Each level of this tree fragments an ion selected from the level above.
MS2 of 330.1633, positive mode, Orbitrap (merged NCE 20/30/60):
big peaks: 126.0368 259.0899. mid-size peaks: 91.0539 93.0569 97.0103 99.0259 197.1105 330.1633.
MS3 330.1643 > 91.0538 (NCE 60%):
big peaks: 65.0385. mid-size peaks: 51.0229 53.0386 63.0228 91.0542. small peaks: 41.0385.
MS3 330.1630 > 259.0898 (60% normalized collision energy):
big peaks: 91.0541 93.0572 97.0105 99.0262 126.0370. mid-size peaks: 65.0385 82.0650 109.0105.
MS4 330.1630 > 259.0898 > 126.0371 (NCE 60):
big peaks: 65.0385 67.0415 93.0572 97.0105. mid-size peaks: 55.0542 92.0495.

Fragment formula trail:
C18H24N3OS+ -(C11H17N3OS)-> C7H7+
C18H24N3OS+ -(C4H9N)-> C14H15N2OS+ -(C8H7NO)-> C6H8NS+
Adduct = [M+H]+
Formula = C18H23N3OS
Smiles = O=C(NCc1ccccc1)NCC(c1ccsc1)N1CCCC1
